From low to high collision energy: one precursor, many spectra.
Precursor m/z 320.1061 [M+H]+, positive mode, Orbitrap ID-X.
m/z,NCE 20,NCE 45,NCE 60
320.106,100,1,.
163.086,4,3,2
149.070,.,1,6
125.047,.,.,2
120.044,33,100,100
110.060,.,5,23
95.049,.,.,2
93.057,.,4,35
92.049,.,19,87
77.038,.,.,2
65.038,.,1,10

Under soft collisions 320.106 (C15H18N3O3S+) leads; under hard collisions 120.044 (C7H6NO+) leads.
1. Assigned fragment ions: 120.044 C7H6NO+, 93.057 C6H7N+, 92.049 C6H6N+
2. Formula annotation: C15H17N3O3S
3. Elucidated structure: Cc1ccc(C(=O)NCCNS(=O)(=O)c2ccccc2)cn1
